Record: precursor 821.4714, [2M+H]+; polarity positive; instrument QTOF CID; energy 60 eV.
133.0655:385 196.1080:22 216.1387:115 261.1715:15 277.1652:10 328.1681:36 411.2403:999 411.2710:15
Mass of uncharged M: 410.2318
Provide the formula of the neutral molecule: C23H30N4O3
What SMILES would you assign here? C(=O)(c1ccccc1CC)N1CCCC(n2ncc(N3CCC(O)CC3)cc2=O)C1
Proposed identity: 2-[1-(2-ethylbenzoyl)piperidin-3-yl]-5-(4-hydroxypiperidin-1-yl)-2,3-dihydropyridazin-3-one
